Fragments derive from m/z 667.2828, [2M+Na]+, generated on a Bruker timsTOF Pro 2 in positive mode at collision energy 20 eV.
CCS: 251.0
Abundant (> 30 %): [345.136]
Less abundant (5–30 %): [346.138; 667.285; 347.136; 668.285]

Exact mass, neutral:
322.1463
Anyone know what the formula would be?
C15H22N4O2S
